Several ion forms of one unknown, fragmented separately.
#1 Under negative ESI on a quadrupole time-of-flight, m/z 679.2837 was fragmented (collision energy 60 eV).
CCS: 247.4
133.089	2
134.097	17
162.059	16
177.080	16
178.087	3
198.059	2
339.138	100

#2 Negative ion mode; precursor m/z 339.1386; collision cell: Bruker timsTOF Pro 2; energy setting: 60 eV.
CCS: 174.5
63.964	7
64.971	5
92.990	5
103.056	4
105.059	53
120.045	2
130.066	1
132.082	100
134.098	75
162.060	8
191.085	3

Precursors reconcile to 340.1455 from 679.2837 as [2M-H]-, 340.1459 from 339.1386 as [M-H]-.
- Give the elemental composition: C16H24N2O4S
- Which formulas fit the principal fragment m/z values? from the [2M-H]- precursor, 339.138 C16H23N2O4S-; 178.087 C10H12NO2-; 162.059 C6H12NO2S-; 134.097 C9H12N-
- Structural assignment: CN(c1cccc(CCC(=O)O)c1)S(=O)(=O)N1CCCCCC1
